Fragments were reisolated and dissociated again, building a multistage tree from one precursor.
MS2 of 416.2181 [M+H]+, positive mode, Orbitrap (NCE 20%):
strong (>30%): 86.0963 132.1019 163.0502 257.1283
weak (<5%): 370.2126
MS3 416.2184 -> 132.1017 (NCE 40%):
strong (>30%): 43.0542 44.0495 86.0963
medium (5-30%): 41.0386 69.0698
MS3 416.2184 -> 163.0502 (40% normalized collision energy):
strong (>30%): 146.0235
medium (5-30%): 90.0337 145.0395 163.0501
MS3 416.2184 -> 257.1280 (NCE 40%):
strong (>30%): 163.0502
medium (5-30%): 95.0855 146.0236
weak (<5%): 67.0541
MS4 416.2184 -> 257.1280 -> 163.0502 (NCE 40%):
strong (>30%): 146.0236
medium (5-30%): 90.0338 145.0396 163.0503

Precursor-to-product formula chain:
C22H30N3O5+ -(C16H16N2O3)-> C6H14NO2+
C22H30N3O5+ -(C14H23NO3)-> C8H7N2O2+
C22H30N3O5+ -(C7H13NO3)-> C15H17N2O2+ -(C7H10)-> C8H7N2O2+
1. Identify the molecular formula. C22H29N3O5
2. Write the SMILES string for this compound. OC(=O)C(CC(C)C)NC(=O)C1CCC(Cn2c(=O)[nH]c3ccccc3c2=O)CC1
